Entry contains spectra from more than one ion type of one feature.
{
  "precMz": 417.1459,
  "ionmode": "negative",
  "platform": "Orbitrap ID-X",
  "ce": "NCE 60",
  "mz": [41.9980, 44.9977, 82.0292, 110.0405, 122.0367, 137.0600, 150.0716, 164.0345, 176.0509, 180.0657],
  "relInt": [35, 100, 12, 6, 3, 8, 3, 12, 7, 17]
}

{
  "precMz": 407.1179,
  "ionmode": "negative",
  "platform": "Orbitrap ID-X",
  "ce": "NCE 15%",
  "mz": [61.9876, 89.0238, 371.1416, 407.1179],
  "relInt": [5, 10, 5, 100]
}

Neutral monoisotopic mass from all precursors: 372.1477 from 417.1459 as [M+HCOO]-; 372.1485 from 407.1179 as [M+Cl]-.
Question: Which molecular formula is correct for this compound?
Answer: C20H21FN2O4
Question: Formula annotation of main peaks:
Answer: from the [M+Cl]- precursor, 371.1416 C20H20FN2O4-
Question: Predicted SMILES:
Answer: COc1cc(OC)cc(C(=O)NCC2CC(=O)N(c3ccc(F)cc3)C2)c1
